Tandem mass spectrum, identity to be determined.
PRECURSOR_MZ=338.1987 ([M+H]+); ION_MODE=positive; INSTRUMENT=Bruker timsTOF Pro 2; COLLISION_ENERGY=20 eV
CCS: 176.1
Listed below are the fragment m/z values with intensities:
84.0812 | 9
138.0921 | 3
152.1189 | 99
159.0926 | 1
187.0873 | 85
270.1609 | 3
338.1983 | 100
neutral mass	337.1903
formula	C19H23N5O
smiles	C(CCC(=O)N1CCCC1Cn1cccn1)c1nc2ccccc2[nH]1
